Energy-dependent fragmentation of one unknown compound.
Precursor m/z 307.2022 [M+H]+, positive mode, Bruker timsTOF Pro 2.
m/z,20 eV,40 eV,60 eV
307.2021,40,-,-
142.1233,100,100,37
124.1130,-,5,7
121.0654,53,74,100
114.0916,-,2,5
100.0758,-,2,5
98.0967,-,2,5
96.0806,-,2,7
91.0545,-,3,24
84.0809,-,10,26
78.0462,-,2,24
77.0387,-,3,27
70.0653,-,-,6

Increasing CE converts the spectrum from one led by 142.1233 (C8H16NO+) to one led by 121.0654 (C8H9O+).
1. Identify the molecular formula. C17H26N2O3
2. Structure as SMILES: COc1ccc(CNC(=O)C(C)N2CC(C)OC(C)C2)cc1
3. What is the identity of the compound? 2-(2,6-dimethylmorpholin-4-yl)-N-[(4-methoxyphenyl)methyl]propanamide
